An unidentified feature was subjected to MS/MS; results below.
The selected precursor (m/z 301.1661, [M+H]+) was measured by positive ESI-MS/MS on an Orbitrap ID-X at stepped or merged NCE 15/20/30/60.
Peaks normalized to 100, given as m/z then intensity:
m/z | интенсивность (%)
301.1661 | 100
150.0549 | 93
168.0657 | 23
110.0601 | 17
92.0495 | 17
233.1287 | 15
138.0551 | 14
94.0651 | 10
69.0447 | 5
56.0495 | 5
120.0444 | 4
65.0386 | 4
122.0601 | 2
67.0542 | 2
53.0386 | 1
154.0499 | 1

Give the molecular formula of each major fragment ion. 233.1287 C13H17N2O2+; 150.0549 C8H8NO2+; 138.0551 C7H8NO2+; 110.0601 C6H8NO+; 92.0495 C6H6N+
m/z 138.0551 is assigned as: C7H8NO2+
What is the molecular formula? C16H20N4O2
DBE: 9
Report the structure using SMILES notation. COc1nc(C)ccc1C(=O)N1CCC(n2ccnc2)CC1
